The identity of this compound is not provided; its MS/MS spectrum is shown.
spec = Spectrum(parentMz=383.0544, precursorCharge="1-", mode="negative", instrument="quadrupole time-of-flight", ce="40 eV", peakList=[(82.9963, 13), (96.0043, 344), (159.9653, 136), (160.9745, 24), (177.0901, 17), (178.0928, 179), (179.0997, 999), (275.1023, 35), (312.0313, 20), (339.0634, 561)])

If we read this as [M-H]-, the neutral should be 383.0544 + 1.0073 = 384.0617 Da.
Searched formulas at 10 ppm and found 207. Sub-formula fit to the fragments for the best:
C17H21O4PS2 -0.6 ppm, 100%
C15H17Cl2F3N2O2 -0.6 ppm, 100%
C11H20F3O7PS -0.7 ppm, 100%
C16H17FN2O4S2 +0.8 ppm, 99%
Fragment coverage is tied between C16H17FN2O4S2 and C17H21O4PS2; the assignment is C16H17FN2O4S2 (+0.8 ppm, RDBE 9).
Key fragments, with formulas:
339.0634 C15H16FN2O2S2-, loss of carbon dioxide (CO2)
179.0997 C10H12FN2-, loss of C6H4O4S2
159.9653 C5H4O2S2-, loss of C11H12FN2O2
96.0043 C5H4S-, loss of C11H12FN2O4S
Substructures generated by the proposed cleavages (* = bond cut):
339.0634 *c1cc(S(=O)(=O)Nc2cc(F)cc(N3CCCC3)c2)c(C)s1
179.0997 *Nc1cc(F)cc(N2CCCC2)c1
159.9653 *c1cc(S(*)(=O)=O)c(C)s1
96.0043 *c1cc(*)c(C)s1
Assigned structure Cc1sc(C(=O)O)cc1S(=O)(=O)Nc1cc(F)cc(N2CCCC2)c1; molecular formula C16H17FN2O4S2.
